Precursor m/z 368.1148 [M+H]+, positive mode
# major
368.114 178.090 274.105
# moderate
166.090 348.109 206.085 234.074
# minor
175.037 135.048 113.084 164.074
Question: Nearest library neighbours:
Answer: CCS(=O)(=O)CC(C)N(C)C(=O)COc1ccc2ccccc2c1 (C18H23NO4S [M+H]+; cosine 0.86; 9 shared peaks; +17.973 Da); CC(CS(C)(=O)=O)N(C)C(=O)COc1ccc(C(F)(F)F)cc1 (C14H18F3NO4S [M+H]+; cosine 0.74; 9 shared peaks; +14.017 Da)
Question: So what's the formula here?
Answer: C15H20F3NO4S
Question: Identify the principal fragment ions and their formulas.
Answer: 348.109 C15H20F2NO4S+, 274.105 C13H15F3NO2+, 206.085 C8H16NO3S+, 178.090 C7H16NO2S+, 166.090 C6H16NO2S+
Question: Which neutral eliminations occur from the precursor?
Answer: FH (hydrogen fluoride) to 348.109
Question: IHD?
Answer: 5
Question: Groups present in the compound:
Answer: amide; sulfone; benzene ring; trifluoromethyl
Question: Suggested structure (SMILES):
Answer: CCS(=O)(=O)CC(C)N(C)C(=O)COc1ccc(C(F)(F)F)cc1
Question: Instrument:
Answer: Bruker timsTOF Pro 2
Question: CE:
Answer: 20 eV
Question: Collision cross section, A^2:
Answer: 181.9
